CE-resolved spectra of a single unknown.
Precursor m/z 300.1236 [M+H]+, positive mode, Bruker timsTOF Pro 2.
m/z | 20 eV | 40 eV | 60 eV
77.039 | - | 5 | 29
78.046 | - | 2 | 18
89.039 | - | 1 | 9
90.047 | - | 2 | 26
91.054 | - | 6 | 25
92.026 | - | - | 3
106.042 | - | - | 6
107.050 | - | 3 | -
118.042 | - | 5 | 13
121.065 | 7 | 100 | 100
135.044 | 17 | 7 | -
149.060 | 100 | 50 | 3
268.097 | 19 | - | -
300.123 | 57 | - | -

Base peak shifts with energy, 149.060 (C9H9O2+) first, then 121.065 (C8H9O+) at the top of the ramp.
Note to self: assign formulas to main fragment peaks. 268.097 C16H14NO3+, 149.060 C9H9O2+, 135.044 C8H7O2+, 121.065 C8H9O+, 118.042 C8H6O+, 91.054 C7H7+, 90.047 C7H6+, 78.046 C6H6+
Formula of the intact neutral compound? C17H17NO4
Identity: methyl 4-{[(3-methoxyphenyl)formamido]methyl}benzoate
Annotated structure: COC(=O)c1ccc(CNC(=O)c2cccc(OC)c2)cc1
